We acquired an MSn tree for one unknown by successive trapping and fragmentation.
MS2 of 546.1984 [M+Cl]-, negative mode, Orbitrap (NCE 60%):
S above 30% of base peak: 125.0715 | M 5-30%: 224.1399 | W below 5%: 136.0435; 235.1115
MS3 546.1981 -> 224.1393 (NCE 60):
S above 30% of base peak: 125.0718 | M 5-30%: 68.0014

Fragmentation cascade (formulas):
C23H37ClN5O4S2- -(C12H19ClN2O2S2)-> C11H18N3O2-
Question: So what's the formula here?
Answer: C23H37N5O4S2
Question: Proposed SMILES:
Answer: CCNCCS(=O)(=O)NCC1(c2ccccc2)SC(NC(=O)C(C)(C)C)=NN1C(=O)C(C)(C)C
Question: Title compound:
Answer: Litronesib
